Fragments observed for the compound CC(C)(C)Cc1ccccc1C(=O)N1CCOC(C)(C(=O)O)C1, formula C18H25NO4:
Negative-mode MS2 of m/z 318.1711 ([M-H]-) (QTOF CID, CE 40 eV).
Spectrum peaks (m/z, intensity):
x: [91.056, 191.108, 234.152, 260.129, 318.172]
rel_int: [100, 64, 12, 7, 14]
Ion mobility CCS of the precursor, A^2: 178.9
